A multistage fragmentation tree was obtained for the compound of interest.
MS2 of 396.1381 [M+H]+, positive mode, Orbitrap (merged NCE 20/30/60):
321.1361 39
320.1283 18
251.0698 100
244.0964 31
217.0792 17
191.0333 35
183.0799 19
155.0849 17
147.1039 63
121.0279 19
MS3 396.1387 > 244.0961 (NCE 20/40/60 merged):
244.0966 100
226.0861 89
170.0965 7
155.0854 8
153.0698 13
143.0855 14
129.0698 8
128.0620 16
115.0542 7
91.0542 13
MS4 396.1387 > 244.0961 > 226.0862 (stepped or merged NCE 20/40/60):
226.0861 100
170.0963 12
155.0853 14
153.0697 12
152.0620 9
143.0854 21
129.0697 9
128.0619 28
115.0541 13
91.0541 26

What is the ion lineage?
C21H22N3O3S+ -(C7H8N2S)-> C14H14NO3+ -(H2O)-> C14H12NO2+
1. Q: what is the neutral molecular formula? C21H21N3O3S
2. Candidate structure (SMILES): CCC(CC(c1ccccc1)c1c(O)c2ccccc2oc1=O)=NNC(N)=S
3. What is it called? 3-{3-[(aminocarbothioyl)hydrazono]-1-phenylpentyl}-4-hydroxy-2H-chromen-2-one
